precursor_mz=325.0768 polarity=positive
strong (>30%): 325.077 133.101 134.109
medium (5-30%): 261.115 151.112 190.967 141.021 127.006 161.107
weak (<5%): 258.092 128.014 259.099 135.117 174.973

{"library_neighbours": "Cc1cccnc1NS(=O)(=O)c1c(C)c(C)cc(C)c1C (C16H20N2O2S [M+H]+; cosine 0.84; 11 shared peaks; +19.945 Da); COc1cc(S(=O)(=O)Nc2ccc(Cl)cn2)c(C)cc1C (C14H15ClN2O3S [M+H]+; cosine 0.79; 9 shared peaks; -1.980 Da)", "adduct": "[M+H]+", "candidate_formulas": "C21H9FN2O (-1.1 ppm), C15H17ClN2O2S (-1.2 ppm), C9H18F2O8S (+1.5 ppm), C9H12N10S2 (+2.3 ppm); 48 CHNOPSFCl formulas within 5 ppm", "formula": "C15H17ClN2O2S", "fragments": "190.967 C5H4ClN2O2S+; 134.109 C10H14+; 133.101 C10H13+; 127.006 C5H4ClN2+", "smiles": "Cc1cc(C)c(C)c(S(=O)(=O)Nc2ccc(Cl)cn2)c1C", "name": "N-(5-chloro-2-pyridinyl)-2,3,5,6-tetramethylbenzenesulfonamide", "instrument": "Orbitrap ID-X", "collision_energy": "NCE 20"}
